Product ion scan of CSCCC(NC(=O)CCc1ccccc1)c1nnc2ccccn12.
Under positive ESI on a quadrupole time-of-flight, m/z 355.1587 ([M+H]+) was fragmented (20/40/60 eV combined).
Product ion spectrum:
s (30-100%):
120.0566,146.0722,206.0755,355.1597
m (5-30%):
93.0455,105.0708,223.1019
w (0-5%):
91.0551
CCS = 180.3
